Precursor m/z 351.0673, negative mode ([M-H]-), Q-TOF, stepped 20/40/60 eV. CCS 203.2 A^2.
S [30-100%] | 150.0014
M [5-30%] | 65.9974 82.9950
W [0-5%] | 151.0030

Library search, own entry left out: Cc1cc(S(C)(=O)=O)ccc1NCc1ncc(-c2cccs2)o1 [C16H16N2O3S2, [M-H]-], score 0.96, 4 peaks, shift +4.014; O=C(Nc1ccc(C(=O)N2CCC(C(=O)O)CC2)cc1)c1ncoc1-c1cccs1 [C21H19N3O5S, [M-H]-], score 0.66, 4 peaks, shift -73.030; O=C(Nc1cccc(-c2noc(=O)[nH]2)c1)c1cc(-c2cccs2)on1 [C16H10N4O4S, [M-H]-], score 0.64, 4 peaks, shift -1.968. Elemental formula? C16H12N6O2S. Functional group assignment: amide; benzene ring; thiophene. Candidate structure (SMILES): c1(NC(=O)c2cc(-c3cccs3)on2)cccc(-c2nnnn2C)c1. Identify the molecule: N-[3-(1-methyl-1H-1,2,3,4-tetrazol-5-yl)phenyl]-5-(thiophen-2-yl)-1,2-oxazole-3-carboxamide.
